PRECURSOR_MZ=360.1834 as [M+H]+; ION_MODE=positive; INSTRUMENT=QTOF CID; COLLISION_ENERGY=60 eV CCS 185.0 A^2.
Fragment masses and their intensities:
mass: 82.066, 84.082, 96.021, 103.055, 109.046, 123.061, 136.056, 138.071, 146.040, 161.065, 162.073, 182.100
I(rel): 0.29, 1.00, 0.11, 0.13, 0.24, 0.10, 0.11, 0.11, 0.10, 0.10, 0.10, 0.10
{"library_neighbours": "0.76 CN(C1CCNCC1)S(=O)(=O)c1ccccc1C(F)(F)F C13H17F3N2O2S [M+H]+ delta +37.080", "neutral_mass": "359.1758", "candidate_formulas": "C15H31F2NO2S2 (-0.8 ppm), C18H22FN5O2 (+1.0 ppm), C18H31ClNO2P (-5.5 ppm), C13H25N7O3S (+6.0 ppm), C15H23F6N3 (-9.7 ppm); 51 CHNOPSFCl formulas within 10 ppm", "formula": "C18H22FN5O2", "precursor_ion": "C18H23FN5O2+", "smiles": "O=C(c1cn(C2CCNCC2)nn1)N1CCOC(c2ccccc2F)C1"}
